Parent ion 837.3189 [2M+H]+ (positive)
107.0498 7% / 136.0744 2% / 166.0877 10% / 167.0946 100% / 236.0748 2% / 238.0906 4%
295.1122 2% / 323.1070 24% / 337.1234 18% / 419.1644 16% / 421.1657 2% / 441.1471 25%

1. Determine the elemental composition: C21H26N2O5S
2. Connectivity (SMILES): CC(=O)N1CCc2ccc(S(=O)(=O)N3CCOCC3c3ccc(C)o3)cc2CC1
3. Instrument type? Bruker timsTOF Pro 2
4. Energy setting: 40 eV
5. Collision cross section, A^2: 270.7
